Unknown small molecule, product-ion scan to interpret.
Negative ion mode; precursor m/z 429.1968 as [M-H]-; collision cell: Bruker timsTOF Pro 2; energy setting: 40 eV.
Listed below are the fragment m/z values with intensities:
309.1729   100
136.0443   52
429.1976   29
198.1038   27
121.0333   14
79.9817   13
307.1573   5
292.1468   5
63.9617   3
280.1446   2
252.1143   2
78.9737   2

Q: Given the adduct [M-H]-, what is the neutral mass? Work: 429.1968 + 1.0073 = 430.2041 Da.
Only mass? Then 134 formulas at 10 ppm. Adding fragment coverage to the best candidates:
C22H30N4O3S +0.5 ppm, 100%
C21H32ClFN2O4 +1.4 ppm, 99%
C22H28ClFN6 -1.7 ppm, 99%
Since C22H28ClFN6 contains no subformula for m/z 63.9617, and C22H30N4O3S yields O2S-, the latter is preferred.
Looks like C22H30N4O3S is the answer: fragments fit, +0.5 ppm, RDBE 10.
Fragment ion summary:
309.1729 C18H21N4O-, loss of C4H8O2S
198.1038 C12H12N3-, loss of C10H17NO3S
136.0443 C4H10NO2S-, loss of C18H19N3O
121.0333 C4H9O2S-, loss of C18H20N4O
79.9817 H2NO2S-, loss of C22H27N3O
Structure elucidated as CCCCS(=O)(=O)N1CCC(C(=O)Nc2c3c(nn2-c2ccccc2)CCC3)CC1; its formula is C22H30N4O3S.
